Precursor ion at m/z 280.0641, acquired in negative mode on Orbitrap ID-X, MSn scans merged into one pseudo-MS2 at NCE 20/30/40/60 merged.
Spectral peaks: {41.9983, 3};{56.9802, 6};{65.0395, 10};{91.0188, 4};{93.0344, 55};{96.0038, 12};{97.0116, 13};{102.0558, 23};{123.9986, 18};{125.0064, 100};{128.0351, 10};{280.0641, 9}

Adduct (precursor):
[M-H]-
Candidate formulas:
C14H8FN5O (+0.3 ppm), C7H16N5O3PS (+0.8 ppm), C13H15NO4S (-2.9 ppm), C7H14F3NO7 (-3.1 ppm), C17H7N5 (+4.4 ppm); 14 CHNOPSFCl formulas within 5 ppm
Which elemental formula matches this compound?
C13H15NO4S
Putative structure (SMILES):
OC(=O)C(C)(C)NC(=O)C1CSc2ccccc2O1
